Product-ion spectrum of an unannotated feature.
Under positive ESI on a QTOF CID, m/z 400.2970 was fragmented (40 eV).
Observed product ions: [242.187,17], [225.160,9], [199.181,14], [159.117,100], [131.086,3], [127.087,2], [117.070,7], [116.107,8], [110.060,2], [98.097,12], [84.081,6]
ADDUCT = [M+H]+
FORMULA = C24H37N3O2
SMILES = CC(NC(=O)N1CCC(OCCN2CCCC2)CC1)c1ccc2c(c1)CCCC2
